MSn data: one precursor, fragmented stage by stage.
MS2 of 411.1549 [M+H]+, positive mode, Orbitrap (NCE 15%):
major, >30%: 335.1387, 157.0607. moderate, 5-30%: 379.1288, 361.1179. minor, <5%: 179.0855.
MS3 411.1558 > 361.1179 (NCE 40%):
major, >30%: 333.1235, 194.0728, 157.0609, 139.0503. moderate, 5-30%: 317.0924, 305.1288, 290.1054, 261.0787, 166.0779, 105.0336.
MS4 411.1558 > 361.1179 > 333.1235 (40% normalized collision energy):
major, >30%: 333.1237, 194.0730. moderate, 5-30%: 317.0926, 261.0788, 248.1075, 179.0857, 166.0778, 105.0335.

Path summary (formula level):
C22H23N2O6+ -(CH6O2)-> C21H17N2O4+ -(CO)-> C20H17N2O3+
What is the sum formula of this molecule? C22H22N2O6
What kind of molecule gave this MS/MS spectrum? Benzene and substituted derivatives / Diphenylmethanes
Predicted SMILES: COc1cc(OC)nc(OC(C(=O)O)C(OC)(c2ccccc2)c2ccccc2)n1
Which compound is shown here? Darusentan
